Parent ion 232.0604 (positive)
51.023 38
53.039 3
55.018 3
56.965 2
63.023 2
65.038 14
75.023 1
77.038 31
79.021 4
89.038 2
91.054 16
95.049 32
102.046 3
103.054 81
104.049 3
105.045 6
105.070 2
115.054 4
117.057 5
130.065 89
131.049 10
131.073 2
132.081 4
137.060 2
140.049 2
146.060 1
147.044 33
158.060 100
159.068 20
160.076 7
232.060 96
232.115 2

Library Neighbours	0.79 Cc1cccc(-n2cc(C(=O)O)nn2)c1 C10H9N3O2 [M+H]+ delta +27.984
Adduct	[M+H]+
Formula	C12H9NO4
Fragments	159.068 C10H9NO+, 158.060 C10H8NO+, 130.065 C9H8N+, 103.054 C8H7+, 77.038 C6H5+
Smiles	O=C(O)c1cc(-c2ccc3c(c2)CCO3)on1
Instrument	Orbitrap ID-X, MSn scans merged into one pseudo-MS2
Collision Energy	NCE 20/40/45/60 merged
